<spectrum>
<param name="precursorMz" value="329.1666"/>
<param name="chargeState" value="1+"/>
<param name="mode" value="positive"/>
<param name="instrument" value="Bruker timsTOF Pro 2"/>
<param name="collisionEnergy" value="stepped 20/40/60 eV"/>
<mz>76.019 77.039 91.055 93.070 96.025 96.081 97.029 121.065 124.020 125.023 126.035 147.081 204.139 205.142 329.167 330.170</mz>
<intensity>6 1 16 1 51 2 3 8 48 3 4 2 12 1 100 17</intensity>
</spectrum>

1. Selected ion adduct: [M+H]+
2. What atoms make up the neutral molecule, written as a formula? C19H21FN2O2
3. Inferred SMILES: c1(OC)ccccc1CC1CCN(C(=O)c2cncc(F)c2)CC1
